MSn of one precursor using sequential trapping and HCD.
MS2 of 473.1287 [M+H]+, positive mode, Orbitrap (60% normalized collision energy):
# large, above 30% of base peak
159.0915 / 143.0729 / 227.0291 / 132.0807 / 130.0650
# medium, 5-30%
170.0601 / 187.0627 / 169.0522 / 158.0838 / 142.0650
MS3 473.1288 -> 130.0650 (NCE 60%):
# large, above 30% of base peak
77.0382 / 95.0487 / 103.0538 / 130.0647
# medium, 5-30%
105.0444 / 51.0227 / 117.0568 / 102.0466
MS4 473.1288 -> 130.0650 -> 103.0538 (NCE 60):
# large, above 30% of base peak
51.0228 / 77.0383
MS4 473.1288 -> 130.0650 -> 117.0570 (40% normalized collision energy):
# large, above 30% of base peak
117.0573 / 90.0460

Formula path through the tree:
C22H19F6N2O3+ -(C13H11F6NO3)-> C9H8N+ -(CHN)-> C8H7+
C22H19F6N2O3+ -(C13H11F6NO3)-> C9H8N+ -(CH)-> C8H7N+
FORMULA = C22H18F6N2O3
CLASS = Organic acids and derivatives > Carboxylic acids and derivatives > Amino acids, peptides, and analogues
SMILES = FC(F)(F)c1cc(COC(=O)C(Cc2c[nH]c3ccccc23)NC(C)=O)cc(C(F)(F)F)c1
